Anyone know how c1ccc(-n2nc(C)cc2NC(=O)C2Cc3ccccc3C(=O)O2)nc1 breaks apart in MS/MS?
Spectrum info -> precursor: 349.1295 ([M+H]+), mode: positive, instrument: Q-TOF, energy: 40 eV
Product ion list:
- dominant: 119.0500 [C8H7O+] 175.0988 [C9H11N4+]
- intermediate: 91.0551 [C7H7+] 133.0294 [C8H5O2+] 147.0452 [C9H7O2+] 158.0721 [C9H8N3+] 201.0777 [C10H9N4O+] 303.1251 [C18H15N4O+]
- minor: 103.0548 [C8H7+]
Collision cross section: 180.2
